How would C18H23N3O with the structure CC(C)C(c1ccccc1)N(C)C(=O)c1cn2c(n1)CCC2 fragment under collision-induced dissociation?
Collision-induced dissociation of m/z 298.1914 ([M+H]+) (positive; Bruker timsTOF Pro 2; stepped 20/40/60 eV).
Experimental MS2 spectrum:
质荷比, 相对强度, 归属
91.055, 23, C7H7+
107.058, 10, 
135.056, 100, C7H7N2O+
166.098, 97, C8H12N3O+
166.122, 13, 
